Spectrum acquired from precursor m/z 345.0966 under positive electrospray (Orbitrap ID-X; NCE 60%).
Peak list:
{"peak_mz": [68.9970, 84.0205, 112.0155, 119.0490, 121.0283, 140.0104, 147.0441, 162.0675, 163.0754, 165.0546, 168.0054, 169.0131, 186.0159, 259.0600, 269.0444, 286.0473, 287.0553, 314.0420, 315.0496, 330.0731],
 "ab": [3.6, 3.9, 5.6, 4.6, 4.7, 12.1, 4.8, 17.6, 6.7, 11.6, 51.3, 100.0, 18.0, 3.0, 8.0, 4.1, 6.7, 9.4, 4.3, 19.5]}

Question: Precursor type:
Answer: [M+H]+
Question: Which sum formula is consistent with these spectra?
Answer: C18H16O7
Question: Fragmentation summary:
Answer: 330.0731 C17H14O7+, 314.0420 C16H10O7+, 287.0553 C15H11O6+, 269.0444 C15H9O5+, 165.0546 C9H9O3+
Question: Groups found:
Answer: phenol, methoxy, benzene ring
Question: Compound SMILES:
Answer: COc1ccc(-c2cc(=O)c3c(O)c(OC)c(O)cc3o2)cc1OC
Question: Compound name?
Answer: Eupatilin
Question: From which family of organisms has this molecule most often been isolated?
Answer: Asteraceae
